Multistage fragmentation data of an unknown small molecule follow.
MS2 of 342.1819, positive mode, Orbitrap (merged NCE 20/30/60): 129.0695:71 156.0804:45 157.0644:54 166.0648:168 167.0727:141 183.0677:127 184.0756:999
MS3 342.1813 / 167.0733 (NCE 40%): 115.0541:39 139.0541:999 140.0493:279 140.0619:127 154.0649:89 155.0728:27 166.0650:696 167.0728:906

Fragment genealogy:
C19H24N3O3+, minus C7H15N2O3 gives C12H9N+
Adduct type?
[M+H]+
Which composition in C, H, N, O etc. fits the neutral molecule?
C19H23N3O3
SMILES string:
COCC(=O)N1CCN(C(=O)c2c[nH]cc2Cc2ccccc2)CC1
